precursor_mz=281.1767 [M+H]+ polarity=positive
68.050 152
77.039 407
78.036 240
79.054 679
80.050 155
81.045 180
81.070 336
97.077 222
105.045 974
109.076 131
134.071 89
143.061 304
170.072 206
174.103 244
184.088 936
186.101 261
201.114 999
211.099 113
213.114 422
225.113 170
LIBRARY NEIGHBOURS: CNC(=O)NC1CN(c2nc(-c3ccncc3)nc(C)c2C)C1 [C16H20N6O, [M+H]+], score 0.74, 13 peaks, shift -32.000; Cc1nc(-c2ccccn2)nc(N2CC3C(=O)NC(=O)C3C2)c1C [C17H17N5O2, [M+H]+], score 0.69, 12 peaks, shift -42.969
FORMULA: C17H20N4
NAME: 2-[5,6-dimethyl-2-(pyridin-3-yl)pyrimidin-4-yl]-2-azabicyclo[2.2.1]heptane
SMILES: Cc1nc(-c2cccnc2)nc(N2CC3CCC2C3)c1C
INSTRUMENT: Bruker timsTOF Pro 2
COLLISION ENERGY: 60 eV
CCS: 169.1
